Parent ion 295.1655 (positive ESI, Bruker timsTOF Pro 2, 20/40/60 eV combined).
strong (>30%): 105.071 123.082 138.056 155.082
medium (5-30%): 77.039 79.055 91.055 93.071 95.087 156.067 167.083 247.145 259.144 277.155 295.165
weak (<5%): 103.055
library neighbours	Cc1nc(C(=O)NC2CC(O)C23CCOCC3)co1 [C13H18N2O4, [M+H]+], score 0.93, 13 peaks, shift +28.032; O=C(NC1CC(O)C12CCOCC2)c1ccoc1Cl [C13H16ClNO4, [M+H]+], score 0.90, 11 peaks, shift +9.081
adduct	[M+H]+
formula	C15H22N2O4
fragments	277.155 C15H21N2O3+; 247.145 C14H19N2O2+; 155.082 C7H11N2O2+; 138.056 C7H8NO2+; 123.082 C8H11O+; 105.071 C8H9+; 93.071 C7H9+; 77.039 C6H5+
smiles	CCCc1cc(C(=O)NC2CC(O)C23CCOCC3)no1
